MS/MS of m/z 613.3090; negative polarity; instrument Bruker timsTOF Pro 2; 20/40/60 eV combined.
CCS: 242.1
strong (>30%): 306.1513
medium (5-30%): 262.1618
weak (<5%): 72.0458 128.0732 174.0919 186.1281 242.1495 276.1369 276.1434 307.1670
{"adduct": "[2M-H]-", "neutral_mass": "307.1584", "formula": "C17H22FNO3", "smiles": "CC(CCc1ccccc1F)C(=O)N1CCC(C)(C(=O)O)C1"}
